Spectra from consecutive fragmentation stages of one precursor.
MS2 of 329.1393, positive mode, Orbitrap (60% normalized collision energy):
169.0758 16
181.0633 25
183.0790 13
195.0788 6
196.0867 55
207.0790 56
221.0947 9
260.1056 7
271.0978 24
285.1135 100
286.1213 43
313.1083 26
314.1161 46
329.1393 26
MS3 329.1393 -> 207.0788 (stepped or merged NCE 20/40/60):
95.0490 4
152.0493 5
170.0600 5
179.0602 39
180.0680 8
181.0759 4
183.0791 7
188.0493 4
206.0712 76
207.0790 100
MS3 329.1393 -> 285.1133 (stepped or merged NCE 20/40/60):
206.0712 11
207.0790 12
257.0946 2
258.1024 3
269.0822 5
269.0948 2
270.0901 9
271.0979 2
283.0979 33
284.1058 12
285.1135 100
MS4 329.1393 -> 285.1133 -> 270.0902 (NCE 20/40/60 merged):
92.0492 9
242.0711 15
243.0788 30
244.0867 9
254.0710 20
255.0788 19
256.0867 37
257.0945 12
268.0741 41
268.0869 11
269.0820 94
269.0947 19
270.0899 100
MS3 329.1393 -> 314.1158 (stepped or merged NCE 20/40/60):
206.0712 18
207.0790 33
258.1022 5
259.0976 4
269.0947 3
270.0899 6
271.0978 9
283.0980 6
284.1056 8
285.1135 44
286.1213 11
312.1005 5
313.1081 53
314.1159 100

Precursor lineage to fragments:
C20H17N4O+ -(C7H8NO)-> C13H9N3+
C20H17N4O+ -(C2H4O)-> C18H13N4+ -(CH3)-> C17H10N4+
C20H17N4O+ -(CH3)-> C19H14N4O+
Q: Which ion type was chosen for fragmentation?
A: [M+H]+
Q: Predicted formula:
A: C20H16N4O
Q: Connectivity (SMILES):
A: COc1cccc(Nc2cc(C)c(C#N)c3nc4ccccc4n23)c1
